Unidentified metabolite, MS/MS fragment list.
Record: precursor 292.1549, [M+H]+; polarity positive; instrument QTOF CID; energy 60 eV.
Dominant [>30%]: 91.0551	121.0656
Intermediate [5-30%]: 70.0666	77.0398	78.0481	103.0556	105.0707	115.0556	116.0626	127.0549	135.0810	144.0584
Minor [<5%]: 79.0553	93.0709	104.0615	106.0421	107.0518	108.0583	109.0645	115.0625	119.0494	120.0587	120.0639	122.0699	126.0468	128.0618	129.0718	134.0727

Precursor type [M+H]+; M(neutral) = 292.1549 - 1.0073 = 291.1476 Da.
17 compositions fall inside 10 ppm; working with C16H21NO4 (+1.9 ppm; RDBE 7).
Fragment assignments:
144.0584 C10H8O+, loss of C6H14NO3
127.0549 C10H7+, loss of C6H15NO4
121.0656 C8H9O+, loss of C8H13NO3; methoxybenzyl
116.0626 C9H8+, loss of C7H14NO4
91.0551 C7H7+, loss of C9H15NO4; benzyl/tropylium
77.0398 C6H5+, loss of C10H17NO4; phenyl
70.0666 C4H8N+, loss of C12H14O4; pyrrolinium (proline/pyrrolidine immonium)
This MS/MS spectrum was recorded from COc1ccc(CCCC(=O)N2CCCC2C(=O)O)cc1, which has the formula C16H21NO4.
